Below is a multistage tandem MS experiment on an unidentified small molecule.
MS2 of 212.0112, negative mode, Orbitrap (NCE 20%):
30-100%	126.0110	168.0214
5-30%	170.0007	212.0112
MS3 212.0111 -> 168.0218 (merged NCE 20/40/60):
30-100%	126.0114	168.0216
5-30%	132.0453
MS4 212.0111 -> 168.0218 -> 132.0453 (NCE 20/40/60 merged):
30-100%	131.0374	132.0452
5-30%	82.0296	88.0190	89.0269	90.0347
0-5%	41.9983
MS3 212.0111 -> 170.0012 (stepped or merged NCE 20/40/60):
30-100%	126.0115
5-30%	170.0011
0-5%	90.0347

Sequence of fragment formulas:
C9H7ClNO3- -(CO2)-> C8H7ClNO- -(ClH)-> C8H6NO-
C9H7ClNO3- -(C2H2O)-> C7H5ClNO2-
State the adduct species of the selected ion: [M-H]-. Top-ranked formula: C9H8ClNO3. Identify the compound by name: 2-acetamido-4-chlorobenzoic acid. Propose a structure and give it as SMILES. CC(=O)Nc1cc(Cl)ccc1C(=O)O.
